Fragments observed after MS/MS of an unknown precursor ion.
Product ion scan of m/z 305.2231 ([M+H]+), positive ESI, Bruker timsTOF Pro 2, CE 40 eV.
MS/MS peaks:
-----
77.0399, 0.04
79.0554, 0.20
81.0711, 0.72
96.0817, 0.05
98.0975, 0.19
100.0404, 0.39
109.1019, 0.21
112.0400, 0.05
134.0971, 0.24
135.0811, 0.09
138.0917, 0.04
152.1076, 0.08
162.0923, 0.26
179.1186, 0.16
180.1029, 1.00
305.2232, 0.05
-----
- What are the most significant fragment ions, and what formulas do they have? 180.1029 C10H14NO2+; 162.0923 C10H12NO+; 134.0971 C9H12N+; 109.1019 C8H13+; 81.0711 C6H9+
- Suggest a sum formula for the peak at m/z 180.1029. C10H14NO2+
- Molecular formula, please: C18H28N2O2
- How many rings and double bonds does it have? 6
- SMILES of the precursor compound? C12CCC(C1)C(CNC(=O)CCc1ncc(C(C)(C)C)o1)C2
